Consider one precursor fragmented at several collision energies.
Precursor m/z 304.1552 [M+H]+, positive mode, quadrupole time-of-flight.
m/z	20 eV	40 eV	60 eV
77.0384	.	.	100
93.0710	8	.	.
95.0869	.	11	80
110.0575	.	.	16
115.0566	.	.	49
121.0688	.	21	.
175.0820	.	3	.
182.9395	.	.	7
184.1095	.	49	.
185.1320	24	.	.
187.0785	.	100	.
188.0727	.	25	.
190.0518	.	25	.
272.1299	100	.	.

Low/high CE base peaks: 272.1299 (C16H18NO3+) / 77.0384 (C6H5+).
formula: C17H21NO4
smiles: COCc1cc(NC(=O)C23CCC(CC2)C3)cc(C(=O)O)c1
